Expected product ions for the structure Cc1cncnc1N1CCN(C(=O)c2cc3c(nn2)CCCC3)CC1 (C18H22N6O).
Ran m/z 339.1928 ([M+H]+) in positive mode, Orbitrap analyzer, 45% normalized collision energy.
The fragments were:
- 105.0698 (0.02)
- 109.0760 (0.02)
- 136.0868 (1.00) C7H10N3+
- 179.0815 (0.04)
- 200.1182 (0.05) C12H14N3+
- 204.1131 (0.14) C11H14N3O+
- 230.1286 (0.09) C13H16N3O+
- 339.1924 (0.04) C18H23N6O+
